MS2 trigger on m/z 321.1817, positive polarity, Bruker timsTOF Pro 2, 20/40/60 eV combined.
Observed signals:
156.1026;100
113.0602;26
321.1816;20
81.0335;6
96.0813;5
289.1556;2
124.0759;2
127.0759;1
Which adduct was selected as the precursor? [M+H]+. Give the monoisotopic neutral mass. 320.1736. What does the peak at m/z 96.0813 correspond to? C6H10N+. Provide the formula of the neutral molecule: C17H24N2O4. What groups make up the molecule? ester; amide; methoxy; tertiary amine; benzene ring; piperidine. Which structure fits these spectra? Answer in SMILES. COC(=O)C1CCN(CC(=O)Nc2cc(C)ccc2OC)CC1.
